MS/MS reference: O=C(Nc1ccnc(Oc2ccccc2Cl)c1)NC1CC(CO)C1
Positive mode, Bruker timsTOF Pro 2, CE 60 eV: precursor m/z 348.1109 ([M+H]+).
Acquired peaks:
DOMINANT (>30%): [93.046 [C5H5N2+], 185.072, 221.049 [C11H10ClN2O+]]
INTERMEDIATE (5-30%): [211.051, 119.025, 158.085 [C10H10N2+], 247.028 [C12H8ClN2O2+], 138.012, 168.045 [C11H6NO+], 91.030 [C5H3N2+], 157.077 [C10H9N2+], 111.001 [C6H4Cl+], 132.069, 180.022, 143.074 [C10H9N+], 156.069]
CCS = 186.1
